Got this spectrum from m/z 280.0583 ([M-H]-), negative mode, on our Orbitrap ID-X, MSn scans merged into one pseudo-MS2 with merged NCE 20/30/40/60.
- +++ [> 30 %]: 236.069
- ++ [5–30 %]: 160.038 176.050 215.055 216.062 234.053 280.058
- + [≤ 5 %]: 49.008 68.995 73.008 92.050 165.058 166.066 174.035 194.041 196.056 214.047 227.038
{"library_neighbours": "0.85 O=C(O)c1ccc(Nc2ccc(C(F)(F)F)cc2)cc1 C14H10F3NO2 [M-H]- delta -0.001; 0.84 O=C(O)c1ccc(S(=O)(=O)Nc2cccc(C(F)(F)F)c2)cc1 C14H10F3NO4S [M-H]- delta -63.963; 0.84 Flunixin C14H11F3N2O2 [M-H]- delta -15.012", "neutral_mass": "281.0664", "formula": "C14H10F3NO2", "fragments": "236.069 C13H9F3N-; 234.053 C13H7F3N-; 216.062 C13H8F2N-; 215.055 C13H7F2N-; 194.041 C13H5FN-; 176.050 C13H6N-; 160.038 C7H5F3N-", "smiles": "O=C(O)c1ccccc1Nc1cccc(C(F)(F)F)c1", "name": "flufenamic acid"}
